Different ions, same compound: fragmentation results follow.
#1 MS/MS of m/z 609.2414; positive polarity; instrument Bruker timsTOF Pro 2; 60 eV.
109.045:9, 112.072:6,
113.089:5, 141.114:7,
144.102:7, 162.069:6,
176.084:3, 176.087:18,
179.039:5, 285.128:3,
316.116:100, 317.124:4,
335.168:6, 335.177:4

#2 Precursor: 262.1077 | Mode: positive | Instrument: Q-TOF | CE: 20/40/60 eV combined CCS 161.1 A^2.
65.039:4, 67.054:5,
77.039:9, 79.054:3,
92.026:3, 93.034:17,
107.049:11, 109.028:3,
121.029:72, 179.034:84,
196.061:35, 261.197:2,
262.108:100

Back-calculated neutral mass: 293.1261 from 609.2414 as [2M+Na]+, 293.1266 from 262.1077 as [M+H-CH3OH]+.
{"formula": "C15H19NO5", "fragments": "from the [2M+Na]+ precursor, 316.116 C15H19NNaO5+; 162.069 C10H10O2+; 144.102 C7H14NO2+; 112.072 C4H11NNaO+", "smiles": "OC(=O)COc1ccc(C(=O)NC2CCCC2OC)cc1"}
